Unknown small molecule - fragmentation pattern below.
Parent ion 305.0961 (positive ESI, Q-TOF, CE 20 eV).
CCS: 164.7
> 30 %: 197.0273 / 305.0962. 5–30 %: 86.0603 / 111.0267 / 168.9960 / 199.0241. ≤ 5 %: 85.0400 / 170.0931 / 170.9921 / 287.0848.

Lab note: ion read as [M+H]+, so M = 305.0961 - 1.0073 = 304.0888 Da.
With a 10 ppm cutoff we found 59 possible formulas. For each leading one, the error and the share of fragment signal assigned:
C12H17FN2O4S -1.6 ppm, 100%
C15H16N2O3S +2.2 ppm, 99%
C10H17ClN6OS +5.0 ppm, 100%
Equal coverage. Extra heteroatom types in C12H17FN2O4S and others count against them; C15H16N2O3S stands (+2.2 ppm, RDBE 9).
Fragment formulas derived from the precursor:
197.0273 C9H9O3S+, loss of C6H8N2
168.9960 C7H5O3S+, loss of C8H12N2
111.0267 C6H7S+, loss of C9H10N2O3
Substructure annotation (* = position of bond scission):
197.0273 *C(=O)c1ccccc1S(=O)(=O)CC
168.9960 *C(=O)c1ccccc1S(*)(=O)=O
The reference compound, c1cc(C)nc(NC(=O)c2ccccc2S(=O)(=O)CC)c1, has the formula C15H16N2O3S.
